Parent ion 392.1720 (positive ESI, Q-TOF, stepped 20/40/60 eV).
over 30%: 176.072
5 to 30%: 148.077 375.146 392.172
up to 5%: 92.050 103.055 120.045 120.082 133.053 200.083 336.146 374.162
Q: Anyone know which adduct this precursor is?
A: [M+H]+
Q: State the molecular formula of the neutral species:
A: C21H21N5O3
Q: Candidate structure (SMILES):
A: n1(-c2ccc(C(N)=O)cc2NC(=O)c2cccc(NC(=O)CC)c2)cc(C)cn1
